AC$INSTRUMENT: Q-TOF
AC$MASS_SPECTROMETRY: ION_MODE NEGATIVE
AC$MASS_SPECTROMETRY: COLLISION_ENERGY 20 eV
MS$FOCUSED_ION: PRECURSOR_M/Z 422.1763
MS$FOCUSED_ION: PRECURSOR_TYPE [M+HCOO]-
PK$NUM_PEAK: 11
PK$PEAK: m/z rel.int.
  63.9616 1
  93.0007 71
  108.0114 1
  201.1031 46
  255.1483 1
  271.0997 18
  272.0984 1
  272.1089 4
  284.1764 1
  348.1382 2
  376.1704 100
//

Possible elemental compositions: C14H22F3N7O2 (-1.6 ppm), C19H27N3O3S (+2.1 ppm), C18H29ClFNO4 (+3.1 ppm), C11H23F4N7O3 (-4.6 ppm), C15H31Cl2F2N3O (-8.3 ppm); 68 CHNOPSFCl formulas within 10 ppm. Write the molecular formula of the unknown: C19H27N3O3S. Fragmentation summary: 376.1704 C19H26N3O3S-; 201.1031 C12H13N2O-; 93.0007 C2H5O2S-. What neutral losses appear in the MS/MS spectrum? CH2O2 (formic acid from the adduct) to 376.1704. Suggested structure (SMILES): C#CCN(Cc1ccc(C)cc1)C(=O)NC1CCN(S(=O)(=O)CC)CC1. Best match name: 3-[1-(ethanesulfonyl)piperidin-4-yl]-1-[(4-methylphenyl)methyl]-1-(prop-2-yn-1-yl)urea.
